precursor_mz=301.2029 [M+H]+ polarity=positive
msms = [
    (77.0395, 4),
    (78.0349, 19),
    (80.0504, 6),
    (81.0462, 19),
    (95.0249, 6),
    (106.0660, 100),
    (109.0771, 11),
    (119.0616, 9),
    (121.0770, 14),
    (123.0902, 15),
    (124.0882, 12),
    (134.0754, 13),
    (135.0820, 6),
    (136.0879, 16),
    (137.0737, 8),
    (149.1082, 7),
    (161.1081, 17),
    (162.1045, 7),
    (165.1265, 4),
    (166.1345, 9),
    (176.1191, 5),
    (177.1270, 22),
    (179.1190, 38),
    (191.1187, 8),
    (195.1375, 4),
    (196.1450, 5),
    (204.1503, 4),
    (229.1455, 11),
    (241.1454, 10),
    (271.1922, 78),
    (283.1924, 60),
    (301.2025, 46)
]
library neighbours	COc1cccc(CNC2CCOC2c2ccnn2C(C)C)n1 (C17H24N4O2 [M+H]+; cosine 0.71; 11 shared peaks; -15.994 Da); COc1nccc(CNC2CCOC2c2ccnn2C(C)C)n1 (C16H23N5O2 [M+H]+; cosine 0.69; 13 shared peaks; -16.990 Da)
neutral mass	300.1950
formula	C17H24N4O
precursor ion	C17H25N4O+
smiles	CC(NC1CCOC1c1ccnn1C(C)C)c1ccccn1
instrument	Bruker timsTOF Pro 2
collision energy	stepped 20/40/60 eV
ccs	168.8
